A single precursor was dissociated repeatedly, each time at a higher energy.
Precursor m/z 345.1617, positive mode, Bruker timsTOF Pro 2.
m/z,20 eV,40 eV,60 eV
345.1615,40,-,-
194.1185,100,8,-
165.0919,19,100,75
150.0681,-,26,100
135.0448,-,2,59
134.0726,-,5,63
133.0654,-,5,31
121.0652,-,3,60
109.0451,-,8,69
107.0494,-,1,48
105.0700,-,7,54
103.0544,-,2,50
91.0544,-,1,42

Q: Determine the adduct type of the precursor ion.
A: [M+H]+
Q: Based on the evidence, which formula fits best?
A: C19H21FN2O3
Q: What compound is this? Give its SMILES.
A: COc1cc2c(cc1OC)CN(C(=O)NCc1cccc(F)c1)CC2
